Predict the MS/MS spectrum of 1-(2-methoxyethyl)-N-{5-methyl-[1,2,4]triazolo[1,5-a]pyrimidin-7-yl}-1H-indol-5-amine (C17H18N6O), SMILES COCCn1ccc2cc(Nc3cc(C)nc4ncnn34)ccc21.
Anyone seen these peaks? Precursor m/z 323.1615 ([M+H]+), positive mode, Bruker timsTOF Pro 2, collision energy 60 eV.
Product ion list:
- major: 109.052 / 129.058 [C9H7N+] / 277.120 [C15H13N6+]
- moderate: 102.047 / 128.050 [C9H6N+] / 142.066 [C10H8N+] / 143.070 / 169.076 [C11H9N2+] / 193.076 / 194.074 / 195.079 / 208.087 / 235.098 / 250.110
Collision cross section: 183.1
